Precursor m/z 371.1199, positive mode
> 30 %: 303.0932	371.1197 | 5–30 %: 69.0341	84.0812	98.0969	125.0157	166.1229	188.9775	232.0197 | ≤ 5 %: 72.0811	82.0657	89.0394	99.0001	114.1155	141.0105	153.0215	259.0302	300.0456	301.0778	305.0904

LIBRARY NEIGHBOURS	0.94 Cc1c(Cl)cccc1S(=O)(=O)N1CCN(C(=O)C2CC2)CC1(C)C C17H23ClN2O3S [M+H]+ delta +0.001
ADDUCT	[M+H]+
NEUTRAL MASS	370.1118
CANDIDATE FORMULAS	C16H15FN8S (+0.5 ppm), C14H17F2N6O2P (+2.0 ppm), C17H23ClN2O3S (+2.2 ppm); 123 CHNOPSFCl formulas within 10 ppm
FORMULA	C17H23ClN2O3S
PRECURSOR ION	C17H24ClN2O3S+
DIAGNOSTIC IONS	125.0157 = chlorobenzyl
GROUPS	amide, sulfonamide, benzene ring, piperazine, aryl chloride
NAME	1-(2-chloro-6-methylbenzenesulfonyl)-4-cyclopropanecarbonyl-2,2-dimethylpiperazine
SMILES	Cc1cccc(Cl)c1S(=O)(=O)N1CCN(C(=O)C2CC2)CC1(C)C
INSTRUMENT	Bruker timsTOF Pro 2
COLLISION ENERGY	20/40/60 eV combined
CCS	179.4
